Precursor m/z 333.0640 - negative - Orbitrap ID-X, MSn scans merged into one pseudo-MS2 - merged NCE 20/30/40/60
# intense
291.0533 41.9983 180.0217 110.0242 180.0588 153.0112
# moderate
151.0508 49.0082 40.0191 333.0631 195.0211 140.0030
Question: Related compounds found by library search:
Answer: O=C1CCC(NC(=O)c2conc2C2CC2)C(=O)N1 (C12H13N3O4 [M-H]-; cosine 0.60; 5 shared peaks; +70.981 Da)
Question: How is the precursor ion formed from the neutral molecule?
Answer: [M-H]-
Question: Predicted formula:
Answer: C16H15ClN2O4
Question: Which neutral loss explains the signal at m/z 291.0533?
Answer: C2H2O
Question: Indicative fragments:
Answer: 41.9983 = cyanate
Question: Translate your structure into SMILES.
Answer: O=C(NCCN1Cc2cc(Cl)ccc2OCC1=O)c1ccoc1
